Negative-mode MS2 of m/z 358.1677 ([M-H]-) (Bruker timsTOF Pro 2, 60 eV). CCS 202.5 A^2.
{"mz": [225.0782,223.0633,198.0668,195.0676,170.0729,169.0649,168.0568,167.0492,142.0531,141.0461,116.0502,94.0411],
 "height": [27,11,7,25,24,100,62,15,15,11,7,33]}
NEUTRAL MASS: 359.1746
FORMULA: C21H21N5O
FRAGMENTS: 225.0782 C12H9N4O-, 168.0568 C10H6N3-, 94.0411 C4H4N3-
RDBE: 14
GROUPS: amide, primary amine, aniline nitrogen, benzene ring, pyrrolidine
SMILES: NC1CN(C(=O)c2cccc(Nc3cnccn3)c2)CC1c1ccccc1
